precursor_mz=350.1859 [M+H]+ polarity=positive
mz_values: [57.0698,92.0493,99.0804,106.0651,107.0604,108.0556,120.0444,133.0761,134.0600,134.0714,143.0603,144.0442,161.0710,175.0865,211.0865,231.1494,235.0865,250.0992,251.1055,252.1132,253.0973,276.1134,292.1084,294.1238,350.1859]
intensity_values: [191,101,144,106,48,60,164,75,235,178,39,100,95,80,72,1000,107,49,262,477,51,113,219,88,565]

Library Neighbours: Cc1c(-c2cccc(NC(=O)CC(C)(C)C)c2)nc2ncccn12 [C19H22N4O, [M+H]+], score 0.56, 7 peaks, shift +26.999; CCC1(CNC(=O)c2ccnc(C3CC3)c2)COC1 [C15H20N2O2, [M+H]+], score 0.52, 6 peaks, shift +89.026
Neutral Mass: 349.1790
Formula: C21H23N3O2
Fragments: 292.1084 C17H14N3O2+; 252.1132 C15H14N3O+; 134.0600 C8H8NO+
Smiles: Cc1nc2ccccc2c(=O)n1-c1cccc(NC(=O)CC(C)(C)C)c1
Instrument: Orbitrap ID-X
Collision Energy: NCE 60
